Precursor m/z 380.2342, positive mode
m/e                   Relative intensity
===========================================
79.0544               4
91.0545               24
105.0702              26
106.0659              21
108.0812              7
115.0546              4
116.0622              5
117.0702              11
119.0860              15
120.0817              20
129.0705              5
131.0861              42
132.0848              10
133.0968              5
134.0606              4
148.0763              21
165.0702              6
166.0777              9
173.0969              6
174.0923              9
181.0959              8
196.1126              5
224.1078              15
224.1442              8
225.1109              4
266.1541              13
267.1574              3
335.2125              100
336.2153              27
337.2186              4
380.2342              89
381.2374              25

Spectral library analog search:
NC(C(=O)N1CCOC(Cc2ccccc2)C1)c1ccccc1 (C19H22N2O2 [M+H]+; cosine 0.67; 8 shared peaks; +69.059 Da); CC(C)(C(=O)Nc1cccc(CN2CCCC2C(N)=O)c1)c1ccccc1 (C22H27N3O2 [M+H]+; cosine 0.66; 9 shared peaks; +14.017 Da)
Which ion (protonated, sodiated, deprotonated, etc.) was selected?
[M+H]+
What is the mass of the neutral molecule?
379.2260
Predicted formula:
C23H29N3O2
Interpreted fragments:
335.2125 C22H27N2O+; 131.0861 C10H11+; 106.0659 C7H8N+; 105.0702 C8H9+; 91.0545 C7H7+
Hallmark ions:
91.0545 = benzyl/tropylium
Structure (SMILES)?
Cc1ccccc1C(C)CC(=O)Nc1cccc(CN2CCCC2C(N)=O)c1
MS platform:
Bruker timsTOF Pro 2
CE:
stepped 20/40/60 eV
Collision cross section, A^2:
190.2
